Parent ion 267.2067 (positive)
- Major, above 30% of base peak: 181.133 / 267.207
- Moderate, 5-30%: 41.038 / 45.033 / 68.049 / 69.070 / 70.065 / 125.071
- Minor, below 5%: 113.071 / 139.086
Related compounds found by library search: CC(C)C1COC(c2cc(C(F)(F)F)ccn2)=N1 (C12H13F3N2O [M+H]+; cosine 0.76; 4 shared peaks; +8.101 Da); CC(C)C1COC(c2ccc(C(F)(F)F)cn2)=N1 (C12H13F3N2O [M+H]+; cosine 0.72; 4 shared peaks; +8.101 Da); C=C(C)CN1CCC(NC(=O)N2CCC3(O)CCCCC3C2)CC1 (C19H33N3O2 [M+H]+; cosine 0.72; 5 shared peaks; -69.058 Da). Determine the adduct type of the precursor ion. [M+H]+. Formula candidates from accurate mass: C15H26N2O2 (0.0 ppm), C8H26N8S (-2.6 ppm), C10H27ClN6 (+3.2 ppm); 4 CHNOPSFCl formulas within 5 ppm. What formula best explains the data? C15H26N2O2. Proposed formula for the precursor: C15H27N2O2+. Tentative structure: CC(C)C1COC(C(C)(C)C2=NC(C(C)C)CO2)=N1. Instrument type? Orbitrap ID-X, MSn scans merged into one pseudo-MS2. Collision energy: NCE 20/40/45/60 merged.
